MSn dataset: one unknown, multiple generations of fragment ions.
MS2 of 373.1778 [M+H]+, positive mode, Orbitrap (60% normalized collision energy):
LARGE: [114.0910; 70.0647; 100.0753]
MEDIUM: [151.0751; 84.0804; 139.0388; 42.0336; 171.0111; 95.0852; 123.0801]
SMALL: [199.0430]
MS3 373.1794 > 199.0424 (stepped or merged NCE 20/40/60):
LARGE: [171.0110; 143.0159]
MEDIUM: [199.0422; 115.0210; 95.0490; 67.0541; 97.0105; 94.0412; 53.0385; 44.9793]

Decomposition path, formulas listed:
C17H29N2O5S+ -(C8H18N2O2)-> C9H11O3S+
Elemental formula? C17H28N2O5S
Predicted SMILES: CCOc1cc(S(=O)(=O)NCCN2CCOCC2)c(OCC)cc1C
Record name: 2,5-diethoxy-4-methyl-N-[2-(4-morpholinyl)ethyl]benzenesulfonamide
